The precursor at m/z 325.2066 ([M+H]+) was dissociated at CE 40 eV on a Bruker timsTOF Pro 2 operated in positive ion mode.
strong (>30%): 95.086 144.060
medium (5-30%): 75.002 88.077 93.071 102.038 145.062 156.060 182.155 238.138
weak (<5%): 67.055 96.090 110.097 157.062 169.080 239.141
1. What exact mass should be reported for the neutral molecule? 324.1984
2. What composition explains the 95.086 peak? C7H11+
3. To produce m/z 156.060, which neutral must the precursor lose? C10H19NO
4. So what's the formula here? C16H28N4OS
5. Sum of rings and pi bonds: 5
6. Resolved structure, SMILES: CC(C)c1nsc(NCC2(N3CCOCC3)CCCCC2)n1
